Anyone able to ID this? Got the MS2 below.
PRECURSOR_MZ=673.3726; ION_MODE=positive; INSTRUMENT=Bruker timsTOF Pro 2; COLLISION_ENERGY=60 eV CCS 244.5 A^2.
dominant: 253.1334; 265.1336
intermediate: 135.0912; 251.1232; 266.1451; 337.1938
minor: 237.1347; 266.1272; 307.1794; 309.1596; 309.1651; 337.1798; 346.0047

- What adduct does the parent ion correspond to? [2M+H]+
- Neutral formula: C21H24N2O2
- Top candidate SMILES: O=C(Cc1ccccc1)N1CCc2ccc(NC3CCOCC3)cc21
- Which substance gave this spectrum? 1-{6-[(oxan-4-yl)amino]-2,3-dihydro-1H-indol-1-yl}-2-phenylethan-1-one
